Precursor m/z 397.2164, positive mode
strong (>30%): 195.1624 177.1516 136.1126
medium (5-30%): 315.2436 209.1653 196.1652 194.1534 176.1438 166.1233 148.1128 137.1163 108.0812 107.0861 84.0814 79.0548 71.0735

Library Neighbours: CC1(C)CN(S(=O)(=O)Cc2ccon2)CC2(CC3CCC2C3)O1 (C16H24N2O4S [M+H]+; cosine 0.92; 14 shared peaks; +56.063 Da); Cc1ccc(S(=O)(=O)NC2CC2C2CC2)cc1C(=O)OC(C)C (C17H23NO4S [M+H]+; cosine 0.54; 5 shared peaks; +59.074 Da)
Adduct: [M+H]+
Neutral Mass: 396.2083
Candidate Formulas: C22H34Cl2N2 (-2.0 ppm), C20H32N2O4S (+2.1 ppm), C12H29ClN10O3 (-5.4 ppm), C23H34ClFS (+9.5 ppm); 71 CHNOPSFCl formulas within 10 ppm
Formula: C20H32N2O4S
Smiles: CC1(C)CN(S(=O)(=O)Cc2cc(C(C)(C)C)on2)CC2(CC3CCC2C3)O1
Instrument: Bruker timsTOF Pro 2
Collision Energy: 40 eV
Ccs: 190.5
